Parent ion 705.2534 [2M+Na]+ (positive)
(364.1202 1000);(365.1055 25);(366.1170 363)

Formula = C16H21ClFN3O2
Precursor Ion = C32H42Cl2F2N6NaO4+
Instrument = Bruker timsTOF Pro 2
Collision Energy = 40 eV
Ccs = 257.4
